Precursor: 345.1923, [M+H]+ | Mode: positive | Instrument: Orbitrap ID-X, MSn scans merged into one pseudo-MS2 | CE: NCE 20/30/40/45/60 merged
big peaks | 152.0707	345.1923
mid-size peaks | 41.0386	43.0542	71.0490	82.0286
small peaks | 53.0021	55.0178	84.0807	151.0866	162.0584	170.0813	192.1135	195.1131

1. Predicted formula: C18H24N4O3
2. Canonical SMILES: c1(N2CCN(C(=O)c3c(C)noc3C(C)C)CC2)cc(OC)ccn1
